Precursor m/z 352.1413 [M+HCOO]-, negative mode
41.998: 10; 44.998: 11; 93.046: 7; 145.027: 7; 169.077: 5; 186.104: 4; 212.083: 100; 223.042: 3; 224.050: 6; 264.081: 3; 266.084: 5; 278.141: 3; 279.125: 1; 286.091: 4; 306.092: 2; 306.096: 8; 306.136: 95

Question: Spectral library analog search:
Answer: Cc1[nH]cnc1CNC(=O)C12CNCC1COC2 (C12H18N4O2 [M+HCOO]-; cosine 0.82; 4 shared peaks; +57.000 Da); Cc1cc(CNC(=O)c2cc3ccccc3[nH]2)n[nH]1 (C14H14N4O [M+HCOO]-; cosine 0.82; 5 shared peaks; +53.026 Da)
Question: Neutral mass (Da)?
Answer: 307.1433
Question: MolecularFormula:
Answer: C17H17N5O
Question: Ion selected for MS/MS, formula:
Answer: C18H18N5O3-
Question: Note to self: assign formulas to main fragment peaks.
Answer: 306.136 C17H16N5O-, 212.083 C12H10N3O-, 169.077 C11H9N2-, 93.046 C5H5N2-, 41.998 CNO-
Question: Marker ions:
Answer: 41.998 = cyanate
Question: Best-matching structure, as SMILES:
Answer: Cc1cnc(C(=O)Nc2cccc(-c3nc(C)c(C)[nH]3)c2)cn1
Question: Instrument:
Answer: Orbitrap ID-X, MSn scans merged into one pseudo-MS2
Question: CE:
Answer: merged NCE 15/20/40/60
